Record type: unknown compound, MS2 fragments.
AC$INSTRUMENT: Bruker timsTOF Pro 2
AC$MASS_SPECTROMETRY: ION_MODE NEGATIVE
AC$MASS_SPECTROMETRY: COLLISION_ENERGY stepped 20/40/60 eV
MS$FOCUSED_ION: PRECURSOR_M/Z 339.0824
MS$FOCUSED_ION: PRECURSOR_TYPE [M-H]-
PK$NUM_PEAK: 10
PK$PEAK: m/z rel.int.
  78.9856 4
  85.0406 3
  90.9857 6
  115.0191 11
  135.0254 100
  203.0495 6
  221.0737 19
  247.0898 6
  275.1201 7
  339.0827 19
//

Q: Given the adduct [M-H]-, what is the neutral mass? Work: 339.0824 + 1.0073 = 340.0897 Da.
Formula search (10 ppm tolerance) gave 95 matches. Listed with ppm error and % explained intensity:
C7H19ClF2N6O3S +0.2 ppm, 96%
C16H21O4PS -0.4 ppm, 95%
C15H17FN2O4S +1.1 ppm, 100%
C14H15F2N4O2P -1.2 ppm, 96%
C11H16N8OS2 +2.4 ppm, 93%
Evidence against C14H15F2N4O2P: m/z 275.1201 is matched only by C15H16FN2O2- from C15H17FN2O4S.
Consensus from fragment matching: C15H17FN2O4S (+1.1 ppm error, RDBE 8).
Reading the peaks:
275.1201 C15H16FN2O2-, loss of sulfur dioxide (O2S)
247.0898 C13H12FN2O2-, loss of C2H4O2S
221.0737 C11H10FN2O2-, loss of C4H6O2S
203.0495 C7H11N2O3S-, loss of C8H5FO
135.0254 C8H4FO-, loss of C7H12N2O3S
115.0191 C8H3O-, loss of C7H13FN2O3S
90.9857 C2H3O2S-, loss of C13H13FN2O2
Annotated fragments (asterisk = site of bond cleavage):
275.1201 *CCN(CC*)CCNC(=O)c1cc2cc(F)ccc2o1
221.0737 *N(*)CCNC(=O)c1cc2cc(F)ccc2o1
203.0495 *C(=O)NCCN1CCS(=O)(=O)CC1
135.0254 *c1cc2cc(F)ccc2o1
Record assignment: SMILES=O=C(NCCN1CCS(=O)(=O)CC1)c1cc2cc(F)ccc2o1; formula=C15H17FN2O4S
